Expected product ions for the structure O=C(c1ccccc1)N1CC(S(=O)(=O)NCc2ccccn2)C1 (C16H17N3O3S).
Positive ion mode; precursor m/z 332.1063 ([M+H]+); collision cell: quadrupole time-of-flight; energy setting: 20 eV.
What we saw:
77.039  4,
92.051  9,
105.034  62,
107.061  8,
109.077  99,
121.079  3,
145.075  4,
147.093  43,
149.108  33,
160.077  6,
211.053  3,
224.038  93,
226.052  5,
250.134  6,
268.145  24,
332.106  100
Ion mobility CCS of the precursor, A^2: 170.3
